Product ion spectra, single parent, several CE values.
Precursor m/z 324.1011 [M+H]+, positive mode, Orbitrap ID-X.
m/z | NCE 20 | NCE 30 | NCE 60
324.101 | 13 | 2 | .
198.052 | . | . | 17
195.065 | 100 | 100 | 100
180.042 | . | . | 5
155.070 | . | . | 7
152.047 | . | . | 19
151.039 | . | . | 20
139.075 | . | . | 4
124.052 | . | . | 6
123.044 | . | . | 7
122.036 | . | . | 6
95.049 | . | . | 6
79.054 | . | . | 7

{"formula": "C14H17N3O4S", "smiles": "O(C)c1cc(OC)c(C(=O)Nc2nnc(CC)s2)cc1OC"}
